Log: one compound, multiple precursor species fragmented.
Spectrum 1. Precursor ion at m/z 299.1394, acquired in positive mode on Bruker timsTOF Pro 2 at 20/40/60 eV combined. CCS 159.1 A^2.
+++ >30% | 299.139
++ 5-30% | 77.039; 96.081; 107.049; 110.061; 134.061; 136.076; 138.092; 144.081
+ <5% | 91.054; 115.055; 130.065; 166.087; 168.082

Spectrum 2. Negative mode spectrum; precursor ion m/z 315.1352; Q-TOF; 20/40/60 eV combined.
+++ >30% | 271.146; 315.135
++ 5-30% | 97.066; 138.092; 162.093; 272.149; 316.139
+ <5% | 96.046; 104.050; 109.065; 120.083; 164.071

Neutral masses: 316.1427 from 299.1394 as [M+H-H2O]+; 316.1425 from 315.1352 as [M-H]-.
FORMULA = C17H20N2O4
FRAGMENTS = from the [M-H]- precursor, 271.146 C16H19N2O2-, 162.093 C10H12NO-, 138.092 C8H12NO-, 120.083 C8H10N-, 96.046 C5H6NO-
NAME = 3-({2-[(3,5-dimethyl-1,2-oxazol-4-yl)methyl]propanamido}methyl)benzoic acid
SMILES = Cc1noc(C)c1CC(C)C(=O)NCc1cccc(C(=O)O)c1
